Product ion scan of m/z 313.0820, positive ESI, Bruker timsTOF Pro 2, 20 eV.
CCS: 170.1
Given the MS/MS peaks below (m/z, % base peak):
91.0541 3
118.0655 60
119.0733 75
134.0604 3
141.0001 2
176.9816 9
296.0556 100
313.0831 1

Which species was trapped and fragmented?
[M+H]+
Neutral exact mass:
312.0744
What's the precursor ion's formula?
C14H15F2N2O2S+
Fragment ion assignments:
296.0556 C14H12F2NO2S+, 176.9816 C6H3F2O2S+, 119.0733 C8H9N+, 118.0655 C8H8N+
What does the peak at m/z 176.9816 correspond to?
C6H3F2O2S+
Can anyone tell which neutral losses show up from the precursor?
H3N (ammonia) to 296.0556
Key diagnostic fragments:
91.0541 = benzyl/tropylium
Molecular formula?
C14H14F2N2O2S
Calculate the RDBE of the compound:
8
Please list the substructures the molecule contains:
primary amine, sulfonamide, benzene ring, aryl fluoride
Output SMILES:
NC(CNS(=O)(=O)c1cc(F)ccc1F)c1ccccc1
